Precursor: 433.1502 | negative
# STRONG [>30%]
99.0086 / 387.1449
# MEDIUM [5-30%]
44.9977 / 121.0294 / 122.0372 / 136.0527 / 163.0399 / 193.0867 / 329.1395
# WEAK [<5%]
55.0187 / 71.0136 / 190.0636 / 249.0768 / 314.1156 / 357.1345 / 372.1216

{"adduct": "[M+HCOO]-", "neutral_mass": "388.1522", "candidate_formulas": "C21H24O7 (-0.5 ppm), C16H25ClN4O5 (+1.7 ppm), C20H22F2N4S (-3.4 ppm); 59 CHNOPSFCl formulas within 5 ppm", "formula": "C21H24O7", "np_class": "Shikimates and Phenylpropanoids / Lignans / Dibenzylbutyrolactone lignans", "groups": "lactone; phenol; alcohol; methoxy; benzene ring", "smiles": "COc1cc(CC2(O)C(=O)OCC2Cc2ccc(OC)c(OC)c2)ccc1O", "name": "Trachelogenin", "reported_from": "Ipomoea cairica, Trachelospermum axillare, Trachelospermum asiaticum, Saussurea salicifolia and others", "instrument": "Orbitrap ID-X, MSn scans merged into one pseudo-MS2", "collision_energy": "stepped or merged NCE 15/20/40/60"}
